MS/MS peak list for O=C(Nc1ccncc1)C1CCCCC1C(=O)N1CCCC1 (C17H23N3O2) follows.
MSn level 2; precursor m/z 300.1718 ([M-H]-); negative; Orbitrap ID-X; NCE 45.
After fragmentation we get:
m/z = 41.9981 | rel = 0.14
m/z = 93.0455 | rel = 0.73
m/z = 135.0451 | rel = 0.04
m/z = 173.0722 | rel = 0.04
m/z = 201.1036 | rel = 1.00
m/z = 229.0988 | rel = 0.10
